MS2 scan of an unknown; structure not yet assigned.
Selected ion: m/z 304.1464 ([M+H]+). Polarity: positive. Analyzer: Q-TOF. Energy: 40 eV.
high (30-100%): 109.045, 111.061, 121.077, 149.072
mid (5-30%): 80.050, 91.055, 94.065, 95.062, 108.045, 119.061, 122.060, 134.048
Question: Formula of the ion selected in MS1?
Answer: C16H19FN3O2+
Question: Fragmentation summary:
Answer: 121.077 C7H9N2+; 111.061 C7H8F+; 109.045 C7H6F+; 94.065 C6H8N+; 91.055 C7H7+
Question: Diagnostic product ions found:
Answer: 109.045 = fluorobenzyl; 91.055 = benzyl/tropylium
Question: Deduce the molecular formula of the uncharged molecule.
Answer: C16H18FN3O2
Question: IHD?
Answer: 9
Question: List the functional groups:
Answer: amide, alcohol, benzene ring, pyrazole, aryl fluoride
Question: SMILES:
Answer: C(=O)(NCc1ccc(CO)c(F)c1)C1CC1c1cnn(C)c1
